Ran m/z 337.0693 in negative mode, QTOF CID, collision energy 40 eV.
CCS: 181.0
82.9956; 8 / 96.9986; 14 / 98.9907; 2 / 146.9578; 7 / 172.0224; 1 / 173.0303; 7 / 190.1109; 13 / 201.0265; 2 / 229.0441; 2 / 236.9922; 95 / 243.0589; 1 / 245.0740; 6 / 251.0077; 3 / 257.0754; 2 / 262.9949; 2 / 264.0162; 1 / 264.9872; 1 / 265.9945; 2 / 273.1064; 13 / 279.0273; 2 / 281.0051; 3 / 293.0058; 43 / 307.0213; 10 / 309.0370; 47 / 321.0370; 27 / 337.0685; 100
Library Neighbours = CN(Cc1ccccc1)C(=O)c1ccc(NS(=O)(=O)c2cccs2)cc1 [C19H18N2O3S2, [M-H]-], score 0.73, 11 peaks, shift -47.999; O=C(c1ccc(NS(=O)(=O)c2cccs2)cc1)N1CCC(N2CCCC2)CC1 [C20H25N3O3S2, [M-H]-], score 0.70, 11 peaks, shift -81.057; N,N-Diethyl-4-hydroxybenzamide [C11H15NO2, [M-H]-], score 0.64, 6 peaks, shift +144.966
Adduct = [M-H]-
Candidate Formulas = C14H18Cl2F2N2O (+0.4 ppm), C15H16ClFN4S (-0.7 ppm), C15H18N2O3S2 (+2.0 ppm), C12H20Cl2N4OS (+9.1 ppm); 108 CHNOPSFCl formulas within 10 ppm
Formula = C15H18N2O3S2
Neutral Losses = C2H4 (ethylene) to 309.0370
Smiles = c1(C(=O)N(CC)CC)ccc(NS(=O)(=O)c2cccs2)cc1
